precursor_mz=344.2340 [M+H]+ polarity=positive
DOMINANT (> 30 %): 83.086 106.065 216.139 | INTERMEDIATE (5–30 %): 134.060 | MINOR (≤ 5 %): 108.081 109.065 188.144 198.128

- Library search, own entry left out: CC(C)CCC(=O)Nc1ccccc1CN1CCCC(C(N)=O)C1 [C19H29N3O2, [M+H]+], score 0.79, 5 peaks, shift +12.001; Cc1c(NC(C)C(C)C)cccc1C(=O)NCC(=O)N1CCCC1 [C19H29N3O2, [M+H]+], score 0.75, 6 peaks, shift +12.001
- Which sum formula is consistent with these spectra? C20H29N3O2
- Identify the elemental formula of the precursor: C20H30N3O2+
- Which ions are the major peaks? 216.139 C14H18NO+; 134.060 C8H8NO+; 106.065 C7H8N+; 83.086 C6H11+
- Canonical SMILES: CC(=O)N1CCN(Cc2ccccc2NC(=O)C2CCCCC2)CC1
- Which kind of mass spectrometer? Bruker timsTOF Pro 2
- CE: 40 eV
- CCS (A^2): 188.5
